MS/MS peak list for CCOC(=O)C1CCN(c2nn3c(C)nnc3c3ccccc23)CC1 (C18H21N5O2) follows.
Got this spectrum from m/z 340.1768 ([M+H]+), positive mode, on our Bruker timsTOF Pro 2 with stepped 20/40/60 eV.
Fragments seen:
low abundance (up to 5%): 116.050 143.061 197.108 | less abundant (5 to 30%): 82.065 [C5H8N+] 128.071 [C6H10NO2+] 185.082 [C10H9N4+] 212.094 [C11H10N5+] 243.113 266.141 [C15H16N5+] 294.135 [C16H16N5O+] 312.146 [C16H18N5O2+] | abundant (over 30%): 340.178 [C18H22N5O2+]
